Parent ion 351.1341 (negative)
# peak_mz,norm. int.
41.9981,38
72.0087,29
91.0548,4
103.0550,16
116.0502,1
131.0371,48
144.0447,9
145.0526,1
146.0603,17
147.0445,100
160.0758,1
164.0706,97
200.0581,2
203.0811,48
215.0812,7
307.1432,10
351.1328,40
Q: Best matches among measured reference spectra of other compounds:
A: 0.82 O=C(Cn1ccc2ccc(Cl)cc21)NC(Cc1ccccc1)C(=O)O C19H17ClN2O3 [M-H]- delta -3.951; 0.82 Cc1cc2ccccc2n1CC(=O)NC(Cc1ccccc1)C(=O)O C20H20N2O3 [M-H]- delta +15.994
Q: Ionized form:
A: [M-H]-
Q: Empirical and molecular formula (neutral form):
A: C20H20N2O4
Q: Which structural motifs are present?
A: carboxylic acid, amide, methoxy, benzene ring, indole
Q: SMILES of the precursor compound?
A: COc1ccc2c(ccn2CC(=O)NC(Cc2ccccc2)C(=O)O)c1
Q: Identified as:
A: (2S)-2-))2-(5-methoxyindol-1-yl)acetyl(amino(-3-phenylpropanoic acid
Q: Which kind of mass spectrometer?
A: Orbitrap ID-X, MSn scans merged into one pseudo-MS2
Q: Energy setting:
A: stepped or merged NCE 20/30/40/60
